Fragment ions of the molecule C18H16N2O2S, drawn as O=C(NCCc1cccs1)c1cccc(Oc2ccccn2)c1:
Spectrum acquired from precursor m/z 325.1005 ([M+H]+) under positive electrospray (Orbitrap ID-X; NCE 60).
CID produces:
44.9791:3 67.0539:8 95.0487:6 96.0441:3 105.0443:2 111.0259:58 115.0539:2 142.0648:3 170.0598:100 172.0754:5 188.0704:3 198.0548:21
